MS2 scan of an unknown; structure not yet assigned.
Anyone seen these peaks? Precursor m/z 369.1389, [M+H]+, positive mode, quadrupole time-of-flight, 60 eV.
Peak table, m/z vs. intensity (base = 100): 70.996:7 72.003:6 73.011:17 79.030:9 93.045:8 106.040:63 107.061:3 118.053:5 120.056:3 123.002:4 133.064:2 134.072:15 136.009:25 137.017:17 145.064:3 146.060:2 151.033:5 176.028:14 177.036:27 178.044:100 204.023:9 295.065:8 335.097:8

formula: C19H20N4O2S
smiles: Cc1nc(-c2ncccn2)sc1C(=O)Nc1cc(C(C)(C)C)ccc1O
